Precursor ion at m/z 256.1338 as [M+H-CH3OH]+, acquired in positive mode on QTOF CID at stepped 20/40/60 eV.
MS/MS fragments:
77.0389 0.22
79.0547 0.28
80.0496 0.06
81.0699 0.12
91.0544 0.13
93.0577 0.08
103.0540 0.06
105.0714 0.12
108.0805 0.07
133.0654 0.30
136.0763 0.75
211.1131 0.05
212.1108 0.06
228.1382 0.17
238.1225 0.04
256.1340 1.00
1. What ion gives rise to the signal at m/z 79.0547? C6H7+
2. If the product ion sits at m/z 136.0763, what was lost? C8H8O
3. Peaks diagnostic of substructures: 91.0544 = benzyl/tropylium; 77.0389 = phenyl
4. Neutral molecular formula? C17H21NO3
5. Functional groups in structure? methoxy, benzene ring
6. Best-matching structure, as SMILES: COCCc1ccc(OCc2noc3c2CCCC3)cc1
7. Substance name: 3-{[4-(2-methoxyethyl)phenoxy]methyl}-4,5,6,7-tetrahydro-1,2-benzoxazole
